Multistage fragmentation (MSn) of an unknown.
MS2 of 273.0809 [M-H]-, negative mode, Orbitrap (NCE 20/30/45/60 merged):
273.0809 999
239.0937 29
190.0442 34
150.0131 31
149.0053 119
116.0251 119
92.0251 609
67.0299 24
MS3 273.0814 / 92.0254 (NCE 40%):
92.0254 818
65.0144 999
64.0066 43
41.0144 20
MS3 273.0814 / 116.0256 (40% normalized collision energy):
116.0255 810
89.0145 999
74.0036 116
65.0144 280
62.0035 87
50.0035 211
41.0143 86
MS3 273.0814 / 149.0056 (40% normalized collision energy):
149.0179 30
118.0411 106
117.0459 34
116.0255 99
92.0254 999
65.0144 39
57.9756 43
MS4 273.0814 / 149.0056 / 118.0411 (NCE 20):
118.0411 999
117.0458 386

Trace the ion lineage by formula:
C13H13N4OS-, minus C7H10NO gives C6H3N3S-
1. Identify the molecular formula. C13H14N4OS
2. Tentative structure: C=CCN(C(=O)c1csc(-c2cnc[nH]2)n1)C1CC1
